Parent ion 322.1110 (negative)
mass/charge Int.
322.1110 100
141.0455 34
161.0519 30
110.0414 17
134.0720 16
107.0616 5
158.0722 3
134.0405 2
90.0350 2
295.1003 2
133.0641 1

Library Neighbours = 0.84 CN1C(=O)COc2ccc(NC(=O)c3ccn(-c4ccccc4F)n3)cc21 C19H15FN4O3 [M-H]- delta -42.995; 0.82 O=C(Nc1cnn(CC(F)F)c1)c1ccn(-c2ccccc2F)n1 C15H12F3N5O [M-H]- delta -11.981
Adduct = [M-H]-
Neutral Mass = 323.1182
Candidate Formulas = C17H14FN5O (+0.1 ppm), C11H16F3N5O3 (-7.0 ppm), C18H23Cl2N (-7.7 ppm); 44 CHNOPSFCl formulas within 10 ppm
Formula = C17H14FN5O
Smiles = O=C(Nc1cnc(C2CC2)nc1)c1cnn(-c2ccccc2F)c1
Instrument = Bruker timsTOF Pro 2
Collision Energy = stepped 20/40/60 eV
Ccs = 183.0
